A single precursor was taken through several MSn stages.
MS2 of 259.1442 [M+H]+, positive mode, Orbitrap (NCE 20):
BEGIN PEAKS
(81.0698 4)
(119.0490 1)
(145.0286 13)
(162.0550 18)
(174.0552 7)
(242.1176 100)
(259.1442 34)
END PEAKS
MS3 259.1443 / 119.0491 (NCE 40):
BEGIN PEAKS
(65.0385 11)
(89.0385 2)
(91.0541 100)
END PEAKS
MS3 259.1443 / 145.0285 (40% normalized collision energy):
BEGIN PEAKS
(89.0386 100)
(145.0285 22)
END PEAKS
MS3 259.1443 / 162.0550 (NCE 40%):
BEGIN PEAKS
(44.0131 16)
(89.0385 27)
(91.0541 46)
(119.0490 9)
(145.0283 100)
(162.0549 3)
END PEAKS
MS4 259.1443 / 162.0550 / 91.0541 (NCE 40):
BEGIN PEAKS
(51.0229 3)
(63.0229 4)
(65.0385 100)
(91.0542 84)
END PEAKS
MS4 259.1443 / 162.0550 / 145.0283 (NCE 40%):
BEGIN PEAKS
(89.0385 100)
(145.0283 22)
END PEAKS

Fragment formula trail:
C15H19N2O2+, minus C7H12N2O gives C8H7O+
C15H19N2O2+, minus C6H14N2 gives C9H5O2+
C15H19N2O2+, minus C6H11N gives C9H8NO2+, minus C2HNO2 gives C7H7+
C15H19N2O2+, minus C6H11N gives C9H8NO2+, minus H3N gives C9H5O2+
{"formula": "C15H18N2O2", "smiles": "NCC1CCCC1NC(=O)c1cc2ccccc2o1"}
